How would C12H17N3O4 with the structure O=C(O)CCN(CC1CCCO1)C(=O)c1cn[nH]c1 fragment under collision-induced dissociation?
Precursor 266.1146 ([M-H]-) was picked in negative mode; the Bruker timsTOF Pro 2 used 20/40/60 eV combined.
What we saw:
large (> 30 %):
194.094 [C9H12N3O2-]
medium (5–30 %):
67.031 [C3H3N2-]; 172.098 [C8H14NO3-]; 266.116 [C12H16N3O4-]
small (≤ 5 %):
110.037 [C4H4N3O-]
